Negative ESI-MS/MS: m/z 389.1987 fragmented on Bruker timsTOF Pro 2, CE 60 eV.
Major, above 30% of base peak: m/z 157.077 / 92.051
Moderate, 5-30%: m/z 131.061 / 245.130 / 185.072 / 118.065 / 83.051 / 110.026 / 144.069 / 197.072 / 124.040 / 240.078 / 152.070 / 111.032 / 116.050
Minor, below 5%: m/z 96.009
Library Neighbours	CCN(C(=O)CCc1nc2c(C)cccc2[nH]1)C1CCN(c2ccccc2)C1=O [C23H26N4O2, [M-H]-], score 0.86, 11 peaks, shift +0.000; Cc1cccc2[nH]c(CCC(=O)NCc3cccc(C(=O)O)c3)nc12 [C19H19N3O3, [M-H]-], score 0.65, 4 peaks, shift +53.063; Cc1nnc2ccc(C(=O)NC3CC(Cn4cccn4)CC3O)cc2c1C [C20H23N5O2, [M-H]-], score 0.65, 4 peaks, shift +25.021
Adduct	[M-H]-
Formula	C23H26N4O2
Fragments	245.130 C14H17N2O2-, 185.072 C11H9N2O-, 157.077 C10H9N2-, 131.061 C8H7N2-, 92.051 C6H6N-
Smiles	c1(C)cccc2[nH]c(CCC(=O)N(C)C3CCCN(c4ccccc4)C3=O)nc12
